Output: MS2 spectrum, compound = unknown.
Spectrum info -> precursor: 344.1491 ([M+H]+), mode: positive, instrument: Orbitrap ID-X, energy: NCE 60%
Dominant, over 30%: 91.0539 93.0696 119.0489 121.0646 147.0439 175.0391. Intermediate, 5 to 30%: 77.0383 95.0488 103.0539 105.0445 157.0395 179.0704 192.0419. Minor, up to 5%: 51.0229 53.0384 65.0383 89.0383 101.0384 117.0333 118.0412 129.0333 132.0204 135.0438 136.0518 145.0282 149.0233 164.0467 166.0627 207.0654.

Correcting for [M+H]+, the parent compound comes out at 344.1491 - 1.0073 = 343.1418 Da.
With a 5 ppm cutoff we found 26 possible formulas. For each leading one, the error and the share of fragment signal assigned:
C17H23F2NO2S +0.2 ppm, 97%
C19H21NO5 -0.4 ppm, 97%
C12H21N7O3S -2.4 ppm, 98%
C13H22N5O4P +2.6 ppm, 98%
C12H18FN7O4 +4.1 ppm, 98%
Equal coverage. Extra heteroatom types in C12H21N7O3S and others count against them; C19H21NO5 stands (-0.4 ppm, RDBE 10).
Which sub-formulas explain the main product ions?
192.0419 C10H8O4+, loss of C9H14NO
175.0391 C10H7O3+, loss of C9H15NO2
147.0439 C9H7O2+, loss of C10H15NO3; coumaroyl acylium
121.0646 C8H9O+, loss of C11H13NO4
119.0489 C8H7O+, loss of C11H15NO4
103.0539 C8H7+, loss of C11H15NO5
95.0488 C6H7O+, loss of C13H15NO4
93.0696 C7H9+, loss of C12H13NO5
91.0539 C7H7+, loss of C12H15NO5; benzyl/tropylium
The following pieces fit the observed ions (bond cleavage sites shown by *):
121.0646 *CCc1ccc(O)cc1
119.0489 *CCc1ccc(O)cc1
103.0539 *CCc1ccc(*)cc1
95.0488 *c1ccc(O)cc1
Identified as N-Trans-Sinapoyltyramine (C19H21NO5); SMILES: O=C(C=Cc1cc(OC)c(O)c(OC)c1)NCCc1ccc(O)cc1
Identify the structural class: Phenylpropanoids and polyketides > Cinnamic acids and derivatives
